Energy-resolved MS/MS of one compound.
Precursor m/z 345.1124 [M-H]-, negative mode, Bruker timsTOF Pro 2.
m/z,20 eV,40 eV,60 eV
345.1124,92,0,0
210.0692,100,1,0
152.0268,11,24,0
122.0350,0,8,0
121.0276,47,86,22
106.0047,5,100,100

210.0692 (C11H13ClNO-) rules the low-energy spectrum, and 106.0047 (C4N3O-) rules the high-energy one.
From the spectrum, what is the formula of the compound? C17H19ClN4O2. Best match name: 5-{[2-(2-chlorophenyl)-2-(morpholin-4-yl)ethyl]amino}-2-methyl-1,3-oxazole-4-carbonitrile. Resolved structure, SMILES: Cc1nc(C#N)c(NCC(c2ccccc2Cl)N2CCOCC2)o1.
